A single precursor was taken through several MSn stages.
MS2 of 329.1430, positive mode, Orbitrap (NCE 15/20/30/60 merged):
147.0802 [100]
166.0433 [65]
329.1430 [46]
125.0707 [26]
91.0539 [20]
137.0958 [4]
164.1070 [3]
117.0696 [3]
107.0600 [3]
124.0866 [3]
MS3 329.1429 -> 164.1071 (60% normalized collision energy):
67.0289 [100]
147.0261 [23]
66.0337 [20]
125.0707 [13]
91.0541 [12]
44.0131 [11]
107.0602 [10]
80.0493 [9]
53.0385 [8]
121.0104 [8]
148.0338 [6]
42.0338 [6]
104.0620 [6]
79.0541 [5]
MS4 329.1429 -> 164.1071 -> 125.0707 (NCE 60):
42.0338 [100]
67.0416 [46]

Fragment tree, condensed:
C17H21N4OS+ -(C7H7N3S)-> C10H14NO+
1. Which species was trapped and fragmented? [M+H]+
2. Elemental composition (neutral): C17H20N4OS
3. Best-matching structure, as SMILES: Cc1cc(C)nc(NC(=S)NC(=O)c2ccc(C(C)C)cc2)n1
4. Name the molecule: N-[(4,6-dimethylpyrimidin-2-yl)carbamothioyl]-4-(propan-2-yl)benzamide
